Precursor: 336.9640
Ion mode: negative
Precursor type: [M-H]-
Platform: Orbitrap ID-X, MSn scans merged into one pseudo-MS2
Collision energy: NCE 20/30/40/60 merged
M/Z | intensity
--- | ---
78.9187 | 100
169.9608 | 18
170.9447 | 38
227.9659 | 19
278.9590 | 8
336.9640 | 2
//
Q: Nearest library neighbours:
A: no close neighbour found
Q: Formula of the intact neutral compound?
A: C13H11BrN2O2S
Q: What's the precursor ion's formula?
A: C13H10BrN2O2S-
Q: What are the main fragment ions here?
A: 227.9659 C8H7BrNO2-; 170.9447 C6H4BrO-; 78.9187 Br-
Q: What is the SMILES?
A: O=C(COc1cccc(Br)c1)NN=Cc1cccs1
